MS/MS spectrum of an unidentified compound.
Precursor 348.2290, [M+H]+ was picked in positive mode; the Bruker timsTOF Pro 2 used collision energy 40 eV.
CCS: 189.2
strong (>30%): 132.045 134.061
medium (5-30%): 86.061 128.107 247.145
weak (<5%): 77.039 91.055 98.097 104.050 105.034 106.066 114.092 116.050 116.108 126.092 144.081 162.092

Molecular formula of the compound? C19H29N3O3
Which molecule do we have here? 2-{[2-(2,6-dimethylmorpholin-4-yl)-2-oxoethyl]amino}-N,N-diethylbenzamide
What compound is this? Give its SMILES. CCN(CC)C(=O)c1ccccc1NCC(=O)N1CC(C)OC(C)C1
